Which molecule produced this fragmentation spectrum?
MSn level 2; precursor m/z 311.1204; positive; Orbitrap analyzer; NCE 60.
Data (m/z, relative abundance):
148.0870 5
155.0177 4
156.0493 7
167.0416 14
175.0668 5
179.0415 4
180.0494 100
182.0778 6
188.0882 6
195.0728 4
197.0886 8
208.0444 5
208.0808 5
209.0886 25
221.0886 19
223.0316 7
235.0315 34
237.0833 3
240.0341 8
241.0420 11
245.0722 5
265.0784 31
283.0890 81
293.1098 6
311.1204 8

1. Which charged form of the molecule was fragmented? [M+H]+
2. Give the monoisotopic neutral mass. 310.1129
3. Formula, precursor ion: C15H17F2N2O3+
4. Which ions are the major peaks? 283.0890 C13H13F2N2O3+; 265.0784 C13H11F2N2O2+; 235.0315 C11H5F2N2O2+; 221.0886 C12H11F2N2+; 209.0886 C11H11F2N2+
5. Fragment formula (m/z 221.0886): C12H11F2N2+
6. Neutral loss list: C2H4 (ethylene) to 283.0890
7. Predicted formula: C15H16F2N2O3
8. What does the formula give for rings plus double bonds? 8
9. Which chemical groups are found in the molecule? carboxylic acid; aniline nitrogen; benzene ring; pyridine; aryl fluoride
10. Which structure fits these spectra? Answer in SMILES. CCCNc1c(F)cc2c(=O)c(C(=O)O)cn(CC)c2c1F
